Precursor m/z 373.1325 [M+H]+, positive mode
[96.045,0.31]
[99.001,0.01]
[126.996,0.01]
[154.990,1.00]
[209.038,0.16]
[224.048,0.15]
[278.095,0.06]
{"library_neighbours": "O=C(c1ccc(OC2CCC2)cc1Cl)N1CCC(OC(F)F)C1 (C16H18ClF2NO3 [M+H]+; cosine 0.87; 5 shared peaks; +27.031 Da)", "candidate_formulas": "C20H21ClN2O3 (+3.1 ppm), C14H16N10OS (+6.2 ppm), C20H18F2N2O3 (-8.9 ppm), C9H16F4N10S (+9.7 ppm); 112 CHNOPSFCl formulas within 10 ppm", "formula": "C20H21ClN2O3", "smiles": "N1(C(=O)c2ccc(OC3CCC3)cc2Cl)CCC(Oc2ccncc2)C1", "instrument": "Bruker timsTOF Pro 2", "collision_energy": "40 eV", "ccs": "196.5"}
